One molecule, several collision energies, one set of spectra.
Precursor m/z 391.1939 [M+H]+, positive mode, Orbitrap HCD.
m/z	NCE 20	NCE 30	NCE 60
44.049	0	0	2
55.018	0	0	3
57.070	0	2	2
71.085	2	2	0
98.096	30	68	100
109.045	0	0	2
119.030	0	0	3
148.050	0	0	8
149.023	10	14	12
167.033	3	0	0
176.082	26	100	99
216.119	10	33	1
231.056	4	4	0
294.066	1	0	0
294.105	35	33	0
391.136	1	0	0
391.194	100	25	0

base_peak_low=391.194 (C20H25F2N4O2+); base_peak_high=98.096 (C6H12N+)
1. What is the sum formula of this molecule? C20H24F2N4O2
2. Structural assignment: O=C(C1CC(F)(F)C1)N1CCC(COc2ccc3nc(C4CC4)cn3n2)CC1
